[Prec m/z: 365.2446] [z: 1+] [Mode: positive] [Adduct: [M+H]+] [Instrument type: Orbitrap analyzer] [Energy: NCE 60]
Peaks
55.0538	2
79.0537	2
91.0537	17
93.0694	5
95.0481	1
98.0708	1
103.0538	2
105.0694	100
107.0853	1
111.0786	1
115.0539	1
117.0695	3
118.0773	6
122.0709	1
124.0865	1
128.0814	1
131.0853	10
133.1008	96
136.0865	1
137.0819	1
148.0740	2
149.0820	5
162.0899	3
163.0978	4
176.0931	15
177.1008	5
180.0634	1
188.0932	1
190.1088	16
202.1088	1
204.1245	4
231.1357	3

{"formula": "C21H28N6", "groups": "tertiary amine; benzene ring; piperazine", "smiles": "n1nc(CC)n2ncc(N3CCN(Cc4ccc(C(C)C)cc4)CC3)cc12"}
